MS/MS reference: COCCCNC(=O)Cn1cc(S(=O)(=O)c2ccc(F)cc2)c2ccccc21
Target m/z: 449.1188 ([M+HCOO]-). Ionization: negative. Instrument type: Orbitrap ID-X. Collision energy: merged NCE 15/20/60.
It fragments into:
44.998|9; 95.030|28; 158.991|100; 274.034|5; 288.049|12 (C15H11FNO2S-); 403.113|69 (C20H20FN2O4S-)
